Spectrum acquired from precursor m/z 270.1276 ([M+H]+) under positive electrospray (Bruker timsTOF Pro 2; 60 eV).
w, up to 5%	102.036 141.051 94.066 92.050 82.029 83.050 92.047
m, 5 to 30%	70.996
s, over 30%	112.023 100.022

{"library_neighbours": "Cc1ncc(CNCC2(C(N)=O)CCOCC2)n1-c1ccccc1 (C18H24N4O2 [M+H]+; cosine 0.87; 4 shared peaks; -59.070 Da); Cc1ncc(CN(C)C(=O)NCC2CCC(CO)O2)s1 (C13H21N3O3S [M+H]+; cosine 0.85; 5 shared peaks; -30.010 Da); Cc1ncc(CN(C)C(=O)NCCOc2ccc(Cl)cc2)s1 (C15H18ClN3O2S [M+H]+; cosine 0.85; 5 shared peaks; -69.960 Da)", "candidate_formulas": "C10H13F2N7 (+1.0 ppm), C12H19N3O2S (+2.0 ppm), C9H20FN3O3S (-2.3 ppm), C8H19N3O7 (-7.3 ppm); 18 CHNOPSFCl formulas within 10 ppm", "formula": "C12H19N3O2S", "fragments": "112.023 C5H6NS+; 100.022 C4H6NS+", "rdbe": "5", "smiles": "Cc1ncc(CN(C)C(=O)NCC2CCCO2)s1", "name": "3-methyl-3-[(2-methyl-1,3-thiazol-5-yl)methyl]-1-[(oxolan-2-yl)methyl]urea"}
